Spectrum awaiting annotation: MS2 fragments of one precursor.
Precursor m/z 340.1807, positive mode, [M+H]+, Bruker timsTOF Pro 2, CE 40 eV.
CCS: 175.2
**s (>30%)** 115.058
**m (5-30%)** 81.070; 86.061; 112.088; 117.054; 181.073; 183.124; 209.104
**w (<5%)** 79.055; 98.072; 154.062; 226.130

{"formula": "C15H25N5O2S", "name": "2-(4-ethyl-4H-1,2,4-triazol-3-yl)-N-[(2-methylthiolan-2-yl)methyl]morpholine-4-carboxamide", "smiles": "CCn1cnnc1C1CN(C(=O)NCC2(C)CCCS2)CCO1"}
